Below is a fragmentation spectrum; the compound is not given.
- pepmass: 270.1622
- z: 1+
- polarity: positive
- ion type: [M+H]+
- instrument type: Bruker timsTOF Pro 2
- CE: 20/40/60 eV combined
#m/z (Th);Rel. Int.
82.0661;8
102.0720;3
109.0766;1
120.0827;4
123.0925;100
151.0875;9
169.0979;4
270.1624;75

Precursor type [M+H]+; M(neutral) = 270.1622 - 1.0073 = 269.1549 Da.
Considering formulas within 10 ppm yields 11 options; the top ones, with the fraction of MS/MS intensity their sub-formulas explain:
C14H24NO2P +1.7 ppm, 95%
C13H20FN3O2 +3.6 ppm, 100%
C16H19N3O +7.8 ppm, 95%
m/z 102.0720 fits C5H9FN+ from C13H20FN3O2 but has no sub-formula in C16H19N3O.
Scoring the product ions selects C13H20FN3O2 (mass error +3.6 ppm, RDBE 5).
Taking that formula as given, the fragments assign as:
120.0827 C5H11FNO+, loss of C8H10N2O
82.0661 C5H8N+, loss of C8H13FN2O2
Our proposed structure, Cc1nn(C)c(C)c1CC(=O)N1CC(F)CC1CO, matches the formula C13H20FN3O2.
